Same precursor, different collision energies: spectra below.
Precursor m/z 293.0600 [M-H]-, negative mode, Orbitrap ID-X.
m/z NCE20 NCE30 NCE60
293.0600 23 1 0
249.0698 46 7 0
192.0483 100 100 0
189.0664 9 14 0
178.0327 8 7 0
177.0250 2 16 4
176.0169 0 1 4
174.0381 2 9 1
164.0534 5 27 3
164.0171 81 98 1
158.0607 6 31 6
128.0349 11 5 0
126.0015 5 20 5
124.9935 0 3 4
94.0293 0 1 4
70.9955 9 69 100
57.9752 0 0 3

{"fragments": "249.0698 C12H13N2O2S-, 164.0171 C8H6NOS-, 128.0349 C5H6NO3-, 126.0015 C5H4NOS-", "formula": "C13H14N2O4S", "smiles": "Cc1sc(-c2ccco2)nc1C(=O)N(C)C(C)C(=O)O"}
